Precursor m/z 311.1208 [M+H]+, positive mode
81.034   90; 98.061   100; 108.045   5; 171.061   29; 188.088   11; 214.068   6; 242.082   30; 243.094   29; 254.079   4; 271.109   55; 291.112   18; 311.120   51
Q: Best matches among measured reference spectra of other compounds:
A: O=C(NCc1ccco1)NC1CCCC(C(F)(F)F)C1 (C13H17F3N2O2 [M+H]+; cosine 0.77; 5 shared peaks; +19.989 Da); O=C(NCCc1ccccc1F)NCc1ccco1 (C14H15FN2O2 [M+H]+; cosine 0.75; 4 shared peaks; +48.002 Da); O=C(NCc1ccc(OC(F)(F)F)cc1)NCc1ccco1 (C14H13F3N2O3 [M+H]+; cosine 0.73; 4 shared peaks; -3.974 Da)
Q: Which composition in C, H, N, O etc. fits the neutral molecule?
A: C15H16F2N2O3
Q: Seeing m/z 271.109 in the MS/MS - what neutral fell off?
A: F2H2
Q: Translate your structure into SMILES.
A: O=C(NCCc1ccc(OC(F)F)cc1)NCc1ccco1
Q: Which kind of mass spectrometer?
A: Bruker timsTOF Pro 2
Q: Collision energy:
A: 20 eV
Q: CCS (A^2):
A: 162.0
